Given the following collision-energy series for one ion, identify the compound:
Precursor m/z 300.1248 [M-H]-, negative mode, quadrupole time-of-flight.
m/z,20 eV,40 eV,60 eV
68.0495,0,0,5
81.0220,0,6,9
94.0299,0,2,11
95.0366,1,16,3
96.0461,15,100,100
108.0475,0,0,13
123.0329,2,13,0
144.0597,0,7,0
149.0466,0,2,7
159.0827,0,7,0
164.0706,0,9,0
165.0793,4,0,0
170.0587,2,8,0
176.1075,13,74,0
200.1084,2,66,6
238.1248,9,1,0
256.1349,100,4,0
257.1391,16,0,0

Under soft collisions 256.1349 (C16H18NO2-) leads; under hard collisions 96.0461 (C5H6NO-) leads.
{"fragments": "256.1349 C16H18NO2-; 176.1075 C11H14NO-; 123.0329 C6H5NO2-; 108.0475 C6H6NO-; 96.0461 C5H6NO-; 94.0299 C5H4NO-", "formula": "C17H19NO4", "name": "5-[(2-benzyl-2-methylpropanamido)methyl]furan-2-carboxylic acid", "smiles": "CC(C)(Cc1ccccc1)C(=O)NCc1ccc(C(=O)O)o1"}
